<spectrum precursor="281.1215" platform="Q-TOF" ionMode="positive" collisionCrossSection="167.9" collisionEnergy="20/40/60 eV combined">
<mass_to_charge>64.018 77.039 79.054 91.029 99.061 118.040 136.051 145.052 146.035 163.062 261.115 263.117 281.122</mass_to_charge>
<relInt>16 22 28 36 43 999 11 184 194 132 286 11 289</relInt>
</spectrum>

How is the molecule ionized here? [M+H]+. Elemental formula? C13H14F2N4O. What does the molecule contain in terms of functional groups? amide; pyridine; imidazole. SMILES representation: O=C(NC1CCC(F)(F)CC1)c1ccc2nc[nH]c2n1.
